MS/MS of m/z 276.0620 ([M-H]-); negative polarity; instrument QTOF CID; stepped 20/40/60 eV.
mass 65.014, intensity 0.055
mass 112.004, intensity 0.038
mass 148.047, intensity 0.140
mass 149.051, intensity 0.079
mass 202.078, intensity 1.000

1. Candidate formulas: C10H13F2N3O2S (-1.4 ppm), C13H12FN3OS (+2.8 ppm), C11H17FNO2PS (-3.2 ppm), C5H11ClF3N7O (+9.8 ppm); 35 CHNOPSFCl formulas within 10 ppm
2. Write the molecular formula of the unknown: C13H12FN3OS
3. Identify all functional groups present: amide, thioether, benzene ring, pyrimidine, aryl fluoride
4. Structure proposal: Cc1ccc(NC(=O)CSc2ncccn2)cc1F
